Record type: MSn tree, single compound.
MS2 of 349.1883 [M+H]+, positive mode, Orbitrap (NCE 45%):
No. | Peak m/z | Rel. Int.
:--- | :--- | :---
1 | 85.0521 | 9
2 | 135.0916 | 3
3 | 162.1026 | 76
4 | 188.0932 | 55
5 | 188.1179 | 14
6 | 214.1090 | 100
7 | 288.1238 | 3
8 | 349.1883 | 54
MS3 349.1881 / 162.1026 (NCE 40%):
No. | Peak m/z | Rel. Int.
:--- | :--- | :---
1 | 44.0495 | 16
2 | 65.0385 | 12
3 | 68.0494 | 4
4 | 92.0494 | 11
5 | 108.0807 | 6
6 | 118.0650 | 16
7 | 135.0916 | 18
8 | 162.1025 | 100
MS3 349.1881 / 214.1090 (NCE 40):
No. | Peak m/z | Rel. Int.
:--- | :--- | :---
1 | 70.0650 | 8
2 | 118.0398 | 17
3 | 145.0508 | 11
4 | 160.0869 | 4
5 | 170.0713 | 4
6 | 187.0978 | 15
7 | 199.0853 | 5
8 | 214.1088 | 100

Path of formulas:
C18H21N8+, minus C9H9N5 gives C9H12N3+
C18H21N8+, minus C7H9N3 gives C11H12N5+
{"formula": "C18H20N8", "smiles": "c1cn(-c2cc(N3CCN(c4cc(C5CC5)ncn4)CC3)ncn2)cn1"}
